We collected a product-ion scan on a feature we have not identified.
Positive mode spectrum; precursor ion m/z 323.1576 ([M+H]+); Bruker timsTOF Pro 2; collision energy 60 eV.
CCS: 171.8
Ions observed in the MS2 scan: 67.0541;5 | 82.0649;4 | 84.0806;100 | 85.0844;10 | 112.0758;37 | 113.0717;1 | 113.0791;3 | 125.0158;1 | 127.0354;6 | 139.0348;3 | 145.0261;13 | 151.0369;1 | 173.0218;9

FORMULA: C17H20F2N2O2
SMILES: O=C(CN1CCCCC1=O)NCC1(c2ccc(F)cc2F)CC1
